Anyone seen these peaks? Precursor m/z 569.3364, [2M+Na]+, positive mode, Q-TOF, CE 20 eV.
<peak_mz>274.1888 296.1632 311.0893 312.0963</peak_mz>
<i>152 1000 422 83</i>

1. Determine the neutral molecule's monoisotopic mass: 273.1729
2. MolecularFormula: C17H23NO2
